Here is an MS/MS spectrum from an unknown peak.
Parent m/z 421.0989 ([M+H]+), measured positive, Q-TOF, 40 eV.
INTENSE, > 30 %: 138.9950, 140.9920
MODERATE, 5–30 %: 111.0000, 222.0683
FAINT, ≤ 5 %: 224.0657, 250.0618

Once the [M+H]+ adduct is accounted for, M = 421.0989 - 1.0073 = 420.0916 Da.
Taking C20H21ClN2O4S from the 269 candidates at 10 ppm (+1.4 ppm error, RDBE 11).
Major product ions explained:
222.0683 C12H13ClNO+, loss of C8H9NO3S
138.9950 C7H4ClO+, loss of C13H18N2O3S
111.0000 C6H4Cl+, loss of C14H18N2O4S
Assigned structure CS(=O)(=O)c1ccc(NC(=O)C2CCCN(C(=O)c3ccc(Cl)cc3)C2)cc1; molecular formula C20H21ClN2O4S.
